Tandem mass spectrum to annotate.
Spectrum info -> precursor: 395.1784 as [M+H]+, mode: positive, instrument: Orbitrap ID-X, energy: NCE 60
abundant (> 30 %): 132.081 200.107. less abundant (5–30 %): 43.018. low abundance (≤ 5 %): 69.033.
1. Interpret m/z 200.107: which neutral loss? C10H13NOS
2. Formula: C23H26N2O2S
3. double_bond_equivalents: 12
4. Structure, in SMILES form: C(Cc1ccccc1)NC(=O)CSCc1nc(-c2ccc(CC)cc2)oc1C
5. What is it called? iCRT3
